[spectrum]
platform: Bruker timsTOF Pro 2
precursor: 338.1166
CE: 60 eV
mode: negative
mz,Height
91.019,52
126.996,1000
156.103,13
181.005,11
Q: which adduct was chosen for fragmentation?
[M-H]-
Identify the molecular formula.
C17H22ClNO4
Write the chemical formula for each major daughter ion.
126.996 C6H4ClO-, 91.019 C6H3O-
Present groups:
carboxylic acid; amide; benzene ring; piperidine; aryl chloride
Which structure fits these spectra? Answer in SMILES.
CC(Oc1ccccc1Cl)C(=O)N1CCCC(CCC(=O)O)C1
